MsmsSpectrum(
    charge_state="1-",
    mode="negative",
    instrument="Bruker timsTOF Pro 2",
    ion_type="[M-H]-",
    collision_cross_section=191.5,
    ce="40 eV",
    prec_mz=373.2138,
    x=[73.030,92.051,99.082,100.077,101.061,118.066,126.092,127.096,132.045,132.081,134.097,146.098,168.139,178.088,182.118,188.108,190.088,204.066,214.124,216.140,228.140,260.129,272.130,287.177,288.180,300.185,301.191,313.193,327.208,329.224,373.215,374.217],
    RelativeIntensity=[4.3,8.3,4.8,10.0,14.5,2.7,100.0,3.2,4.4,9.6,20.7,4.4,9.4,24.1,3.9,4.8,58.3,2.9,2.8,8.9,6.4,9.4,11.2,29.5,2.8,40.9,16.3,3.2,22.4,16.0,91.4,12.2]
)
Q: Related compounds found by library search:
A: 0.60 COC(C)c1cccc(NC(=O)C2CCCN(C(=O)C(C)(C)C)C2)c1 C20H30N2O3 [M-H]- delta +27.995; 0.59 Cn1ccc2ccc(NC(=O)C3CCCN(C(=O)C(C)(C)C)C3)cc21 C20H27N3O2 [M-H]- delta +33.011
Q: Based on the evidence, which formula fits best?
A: C21H30N2O4
Q: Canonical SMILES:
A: CC(Cc1ccc(NC(=O)C2CCCN(C(=O)C(C)(C)C)C2)cc1)C(=O)O
